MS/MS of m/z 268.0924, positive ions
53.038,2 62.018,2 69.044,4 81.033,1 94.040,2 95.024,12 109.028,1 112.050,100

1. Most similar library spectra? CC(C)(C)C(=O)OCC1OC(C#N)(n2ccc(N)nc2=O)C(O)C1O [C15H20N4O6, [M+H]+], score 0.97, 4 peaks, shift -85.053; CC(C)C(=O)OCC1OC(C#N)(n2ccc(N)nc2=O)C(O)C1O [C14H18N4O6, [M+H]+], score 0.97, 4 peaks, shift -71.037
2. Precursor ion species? [M+H]+
3. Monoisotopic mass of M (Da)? 267.0855
4. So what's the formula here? C11H13N3O5
5. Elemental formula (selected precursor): C11H14N3O5+
6. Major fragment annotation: 112.050 C4H6N3O+; 95.024 C4H3N2O+; 69.044 C3H5N2+
7. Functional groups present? alcohol; pyrimidine; alkyne
8. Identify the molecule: ethynylcytidine
9. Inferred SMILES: C#CC1(O)C(CO)OC(n2ccc(N)nc2=O)C1O
10. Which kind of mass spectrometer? Orbitrap ID-X
11. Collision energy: NCE 60
